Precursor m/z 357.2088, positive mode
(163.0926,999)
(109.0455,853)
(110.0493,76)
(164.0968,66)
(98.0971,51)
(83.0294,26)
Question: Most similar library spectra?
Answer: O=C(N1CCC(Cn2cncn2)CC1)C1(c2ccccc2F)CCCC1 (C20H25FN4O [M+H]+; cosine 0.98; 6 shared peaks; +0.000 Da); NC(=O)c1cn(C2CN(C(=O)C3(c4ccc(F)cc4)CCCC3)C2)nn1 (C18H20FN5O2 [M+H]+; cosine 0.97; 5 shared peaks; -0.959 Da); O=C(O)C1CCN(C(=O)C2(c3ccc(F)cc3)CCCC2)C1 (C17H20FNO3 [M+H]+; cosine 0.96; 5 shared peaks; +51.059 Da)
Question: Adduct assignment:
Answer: [M+H]+
Question: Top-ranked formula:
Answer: C20H25FN4O
Question: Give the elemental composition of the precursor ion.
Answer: C20H26FN4O+
Question: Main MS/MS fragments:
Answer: 163.0926 C11H12F+, 109.0455 C7H6F+, 98.0971 C6H12N+
Question: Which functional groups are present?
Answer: amide, benzene ring, piperidine, aryl fluoride
Question: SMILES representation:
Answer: O=C(N1CCCC(Cn2cncn2)C1)C1(c2ccc(F)cc2)CCCC1
Question: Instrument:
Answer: Bruker timsTOF Pro 2
Question: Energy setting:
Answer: 40 eV
Question: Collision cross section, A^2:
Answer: 187.0
